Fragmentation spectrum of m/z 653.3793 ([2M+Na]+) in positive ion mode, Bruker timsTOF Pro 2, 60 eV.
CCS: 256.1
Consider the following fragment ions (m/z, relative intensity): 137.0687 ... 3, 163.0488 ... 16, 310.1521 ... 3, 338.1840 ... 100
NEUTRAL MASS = 315.1947
FORMULA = C18H25N3O2
RDBE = 8
NAME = 3-[(1-benzylcyclobutyl)methyl]-1-(2-oxopiperidin-3-yl)urea
SMILES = c1cccc(CC2(CNC(=O)NC3CCCNC3=O)CCC2)c1
